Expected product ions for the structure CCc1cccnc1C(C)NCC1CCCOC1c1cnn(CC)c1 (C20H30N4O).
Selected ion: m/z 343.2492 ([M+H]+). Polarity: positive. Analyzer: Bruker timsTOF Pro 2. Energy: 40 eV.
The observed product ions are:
Large, above 30% of base peak	134.0969 [C9H12N+]
Medium, 5-30%	188.0709,163.1235 [C10H15N2+]
Small, below 5%	118.0656 [C8H8N+]
CCS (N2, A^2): 187.1
